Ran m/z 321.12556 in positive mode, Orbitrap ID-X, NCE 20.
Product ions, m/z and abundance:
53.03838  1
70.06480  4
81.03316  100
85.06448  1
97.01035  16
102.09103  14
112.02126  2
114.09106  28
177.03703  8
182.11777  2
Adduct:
[M+H]+
Neutral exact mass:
320.1195
Parent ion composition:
C16H21N2O3S+
Which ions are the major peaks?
114.09106 C6H12NO+, 102.09103 C5H12NO+, 97.01035 C5H5S+, 81.03316 C5H5O+, 70.06480 C4H8N+
Interpret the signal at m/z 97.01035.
C5H5S+
Neutral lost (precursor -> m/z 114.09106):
C10H9NO2S
Molecular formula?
C16H20N2O3S
Rings/DBs:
8
Identify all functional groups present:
urea, furan, thiophene
SMILES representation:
O=C(NCc1cccs1)N(Cc1ccco1)C1CCOCC1
